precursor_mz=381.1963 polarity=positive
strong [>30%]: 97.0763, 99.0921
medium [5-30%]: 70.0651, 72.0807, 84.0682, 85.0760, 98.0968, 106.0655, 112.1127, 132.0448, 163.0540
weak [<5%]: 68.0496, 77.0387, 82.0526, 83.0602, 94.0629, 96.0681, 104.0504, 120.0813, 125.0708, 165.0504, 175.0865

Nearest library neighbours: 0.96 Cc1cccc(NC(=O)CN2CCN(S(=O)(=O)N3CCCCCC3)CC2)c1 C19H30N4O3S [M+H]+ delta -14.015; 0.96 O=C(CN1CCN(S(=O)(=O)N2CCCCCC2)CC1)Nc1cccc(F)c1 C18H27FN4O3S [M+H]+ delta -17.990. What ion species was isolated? [M+H]+. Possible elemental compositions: C18H28N4O3S (+2.1 ppm), C16H30F2N4S2 (+2.7 ppm), C19H21FN8 (+4.5 ppm), C19H29N2O4P (+6.7 ppm); 63 CHNOPSFCl formulas within 10 ppm. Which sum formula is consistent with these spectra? C18H28N4O3S. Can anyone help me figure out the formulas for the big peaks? 132.0448 C8H6NO+, 99.0921 C5H11N2+, 97.0763 C5H9N2+, 85.0760 C4H9N2+, 70.0651 C4H8N+. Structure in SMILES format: O=C(CN1CCN(S(=O)(=O)N2CCCCCC2)CC1)Nc1ccccc1. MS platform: Bruker timsTOF Pro 2. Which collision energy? 60 eV. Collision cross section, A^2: 196.6.
